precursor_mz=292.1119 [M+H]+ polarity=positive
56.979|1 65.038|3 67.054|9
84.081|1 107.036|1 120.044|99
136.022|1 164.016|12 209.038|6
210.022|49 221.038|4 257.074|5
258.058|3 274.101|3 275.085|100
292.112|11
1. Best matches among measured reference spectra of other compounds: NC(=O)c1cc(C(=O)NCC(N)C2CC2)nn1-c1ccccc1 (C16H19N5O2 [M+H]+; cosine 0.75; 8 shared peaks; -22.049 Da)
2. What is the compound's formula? C14H17N3O2S
3. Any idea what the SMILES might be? Cc1ccc(-c2nc(C(=O)NCC(N)C3CC3)cs2)o1
4. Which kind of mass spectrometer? Orbitrap ID-X
5. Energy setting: merged NCE 15/20/60
